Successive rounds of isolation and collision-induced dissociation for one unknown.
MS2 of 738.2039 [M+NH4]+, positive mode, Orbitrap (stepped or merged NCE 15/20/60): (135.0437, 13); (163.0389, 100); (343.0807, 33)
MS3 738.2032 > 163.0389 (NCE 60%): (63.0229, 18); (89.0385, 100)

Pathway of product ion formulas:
C36H36NO16+ -(C27H29NO13)-> C9H7O3+
Q: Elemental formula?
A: C36H32O16
Q: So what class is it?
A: Lignans, neolignans and related compounds > Cyclobutane lignans
Q: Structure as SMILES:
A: O=C(O)C(Cc1ccc(O)c(O)c1)OC(=O)C1C(C(=O)OC(Cc2ccc(O)c(O)c2)C(=O)O)C(c2ccc(O)c(O)c2)C1c1ccc(O)c(O)c1
Q: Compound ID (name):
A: Sagerinic acid
Q: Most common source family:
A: Lamiaceae
